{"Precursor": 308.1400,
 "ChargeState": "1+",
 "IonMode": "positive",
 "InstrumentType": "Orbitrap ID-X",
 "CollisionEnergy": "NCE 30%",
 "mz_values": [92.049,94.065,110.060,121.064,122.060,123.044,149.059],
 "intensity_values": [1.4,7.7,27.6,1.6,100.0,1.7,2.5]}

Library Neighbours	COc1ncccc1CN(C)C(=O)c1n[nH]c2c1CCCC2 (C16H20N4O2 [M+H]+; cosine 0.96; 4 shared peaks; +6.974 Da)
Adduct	[M+H]+
Formula	C18H17N3O2
Groups	amide, methoxy, benzene ring, pyridine
Smiles	COc1ncccc1CN(C)C(=O)c1nccc2ccccc12
Name	N-[(2-METHOXYPYRIDIN-3-YL)METHYL]-N-METHYLISOQUINOLINE-1-CARBOXAMIDE
